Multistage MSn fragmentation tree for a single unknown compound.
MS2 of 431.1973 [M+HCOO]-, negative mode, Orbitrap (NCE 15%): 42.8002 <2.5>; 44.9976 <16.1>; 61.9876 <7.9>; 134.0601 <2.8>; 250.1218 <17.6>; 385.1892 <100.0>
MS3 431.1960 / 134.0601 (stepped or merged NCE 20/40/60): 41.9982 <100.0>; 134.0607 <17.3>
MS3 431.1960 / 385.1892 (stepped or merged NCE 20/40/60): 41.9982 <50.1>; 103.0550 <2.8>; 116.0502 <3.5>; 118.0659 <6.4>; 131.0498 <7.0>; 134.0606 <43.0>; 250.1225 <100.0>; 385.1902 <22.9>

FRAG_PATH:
C26H27N2O4-, minus CH2O2 gives C25H25N2O2-
- Top-ranked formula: C25H26N2O2
- Top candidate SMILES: Cc1ccc(CNC(=O)C(Cc2ccccc2)NC(=O)c2ccc(C)cc2)cc1
